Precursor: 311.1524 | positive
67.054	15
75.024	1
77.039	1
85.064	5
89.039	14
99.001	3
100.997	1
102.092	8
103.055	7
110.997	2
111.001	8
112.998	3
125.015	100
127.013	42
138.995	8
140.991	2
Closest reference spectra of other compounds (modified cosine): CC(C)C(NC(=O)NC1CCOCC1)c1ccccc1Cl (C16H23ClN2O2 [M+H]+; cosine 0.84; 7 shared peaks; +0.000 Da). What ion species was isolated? [M+H]+. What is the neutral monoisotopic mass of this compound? 310.1448. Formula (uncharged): C16H23ClN2O2. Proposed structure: CC(C)(CNC(=O)NCC1CCOC1)c1ccccc1Cl. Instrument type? Bruker timsTOF Pro 2. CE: 60 eV. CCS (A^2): 166.2.
